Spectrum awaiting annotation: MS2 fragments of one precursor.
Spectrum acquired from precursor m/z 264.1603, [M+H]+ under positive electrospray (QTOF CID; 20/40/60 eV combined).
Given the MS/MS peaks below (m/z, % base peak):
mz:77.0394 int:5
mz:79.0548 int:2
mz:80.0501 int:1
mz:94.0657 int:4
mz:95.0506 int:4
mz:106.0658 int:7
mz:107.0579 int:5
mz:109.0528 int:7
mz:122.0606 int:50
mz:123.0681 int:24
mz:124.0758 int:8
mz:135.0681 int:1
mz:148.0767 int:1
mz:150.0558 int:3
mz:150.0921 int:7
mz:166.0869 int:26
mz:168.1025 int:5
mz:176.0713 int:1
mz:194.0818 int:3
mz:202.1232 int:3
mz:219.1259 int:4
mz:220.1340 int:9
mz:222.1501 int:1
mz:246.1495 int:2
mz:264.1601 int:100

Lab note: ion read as [M+H]+, so M = 264.1603 - 1.0073 = 263.1530 Da.
Searched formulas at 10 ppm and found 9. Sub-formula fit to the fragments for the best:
C8H21N7OS +0.7 ppm, 55%
C15H21NO3 +3.3 ppm, 98%
C9H22N5O2P +7.3 ppm, 41%
C8H18FN7O2 +9.2 ppm, 60%
Fragment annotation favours C15H21NO3, with a +3.3 ppm error and RDBE of 6.
Here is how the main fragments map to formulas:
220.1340 C13H18NO2+, loss of C2H4O
166.0869 C9H12NO2+, loss of C6H10O
124.0758 C7H10NO+, loss of C8H12O2
123.0681 C7H9NO+, loss of C8H13O2
122.0606 C7H8NO+, loss of C8H14O2
In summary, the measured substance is Cc1cc(NC(=O)CC2CCC2)ccc1OCCO, of composition C15H21NO3.
